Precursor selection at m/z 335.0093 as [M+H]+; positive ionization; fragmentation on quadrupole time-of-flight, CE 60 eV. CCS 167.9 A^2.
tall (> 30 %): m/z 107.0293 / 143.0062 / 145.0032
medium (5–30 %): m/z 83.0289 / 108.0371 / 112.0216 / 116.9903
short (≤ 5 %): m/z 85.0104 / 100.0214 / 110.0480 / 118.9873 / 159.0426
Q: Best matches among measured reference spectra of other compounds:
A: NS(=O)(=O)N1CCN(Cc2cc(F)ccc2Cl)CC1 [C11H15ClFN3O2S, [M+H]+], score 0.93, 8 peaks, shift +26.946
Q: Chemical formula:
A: C12H12ClFN2O2S2
Q: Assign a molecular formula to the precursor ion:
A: C12H13ClFN2O2S2+
Q: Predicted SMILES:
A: Cc1cnc(CNS(=O)(=O)Cc2ccc(F)c(Cl)c2)s1
